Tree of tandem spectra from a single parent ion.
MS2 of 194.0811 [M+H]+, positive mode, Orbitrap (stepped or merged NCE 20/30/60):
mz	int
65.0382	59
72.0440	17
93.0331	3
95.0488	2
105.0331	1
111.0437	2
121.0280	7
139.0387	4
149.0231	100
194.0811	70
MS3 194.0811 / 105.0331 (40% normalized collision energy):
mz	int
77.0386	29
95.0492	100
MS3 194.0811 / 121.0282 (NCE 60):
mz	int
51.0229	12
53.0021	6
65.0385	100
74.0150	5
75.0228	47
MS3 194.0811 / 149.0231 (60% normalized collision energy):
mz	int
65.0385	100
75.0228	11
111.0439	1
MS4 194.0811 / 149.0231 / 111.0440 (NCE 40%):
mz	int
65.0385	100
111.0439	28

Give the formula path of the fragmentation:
C10H12NO3+, minus C3H7NO2 gives C7H5O+
C10H12NO3+, minus C3H7NO gives C7H5O2+
C10H12NO3+, minus C2H7N gives C8H5O3+
Which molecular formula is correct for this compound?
C10H11NO3
Deduced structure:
c1cc(C(=O)N(C)C)ccc1C(=O)O
